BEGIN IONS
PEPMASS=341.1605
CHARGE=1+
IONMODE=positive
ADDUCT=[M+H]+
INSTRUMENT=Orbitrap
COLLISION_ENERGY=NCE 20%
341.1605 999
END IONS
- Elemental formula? C18H20N4O3
- Connectivity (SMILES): Cc1nc(N2CCCC2)nc(C)c1NC(=O)c1ccc2c(c1)OCO2
